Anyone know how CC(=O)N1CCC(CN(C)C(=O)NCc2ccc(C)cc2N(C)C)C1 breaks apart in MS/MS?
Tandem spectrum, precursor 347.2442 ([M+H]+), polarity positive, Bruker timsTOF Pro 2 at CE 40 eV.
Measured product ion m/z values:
strong (>30%): 148.113 [C10H14N+]
medium (5-30%): 141.103 [C7H13N2O+] 136.113 [C9H14N+]
weak (<5%): 191.118 [C11H15N2O+] 133.089 [C9H11N+] 132.081 [C9H10N+] 82.066 [C5H8N+] 121.089 [C8H11N+]
